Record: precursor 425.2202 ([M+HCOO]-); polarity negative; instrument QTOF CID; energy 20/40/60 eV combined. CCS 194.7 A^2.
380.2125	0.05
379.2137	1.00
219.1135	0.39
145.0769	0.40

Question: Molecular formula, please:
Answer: C22H28N4O2
Question: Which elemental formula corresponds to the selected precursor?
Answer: C23H29N4O4-
Question: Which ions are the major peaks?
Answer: 379.2137 C22H27N4O2-; 219.1135 C12H15N2O2-; 145.0769 C9H9N2-
Question: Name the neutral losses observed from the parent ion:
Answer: CH2O2 (formic acid from the adduct) to 379.2137
Question: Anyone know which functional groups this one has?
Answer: phenol, alcohol, tertiary amine, aniline nitrogen, benzene ring, piperazine, imidazole
Question: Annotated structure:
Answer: Cc1cc2ncn(CC(O)CN3CCN(c4cccc(O)c4)CC3)c2cc1C
